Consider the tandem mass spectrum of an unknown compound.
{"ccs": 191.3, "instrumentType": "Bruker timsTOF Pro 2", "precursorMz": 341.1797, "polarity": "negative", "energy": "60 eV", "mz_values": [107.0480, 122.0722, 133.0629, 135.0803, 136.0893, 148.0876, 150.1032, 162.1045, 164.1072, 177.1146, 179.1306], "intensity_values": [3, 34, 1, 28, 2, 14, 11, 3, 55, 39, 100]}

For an [M-H]- ion, the uncharged species has mass 341.1797 + 1.0073 = 342.1870 Da.
Taking C19H23FN4O from the 41 candidates at 10 ppm (+4.1 ppm error, RDBE 10).
Taking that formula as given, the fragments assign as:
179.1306 C9H15N4-, loss of C10H7FO
177.1146 C9H13N4-, loss of C10H9FO
150.1032 C8H12N3-, loss of C11H10FNO
148.0876 C8H10N3-, loss of C11H12FNO
135.0803 C9H11O-, loss of C10H11FN4
122.0722 C6H8N3-, loss of C13H14FNO
Substructures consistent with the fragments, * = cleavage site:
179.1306 *N1CCC(c2n[nH]c(CC)n2)CC1
177.1146 *N1CCC(c2n[nH]c(CC)n2)CC1
On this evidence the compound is 4-(5-ethyl-1H-1,2,4-triazol-3-yl)-1-(5-fluoro-2,3-dihydro-1H-indene-1-carbonyl)piperidine (C19H23FN4O), SMILES CCc1nc(C2CCN(C(=O)C3CCc4cc(F)ccc43)CC2)n[nH]1.
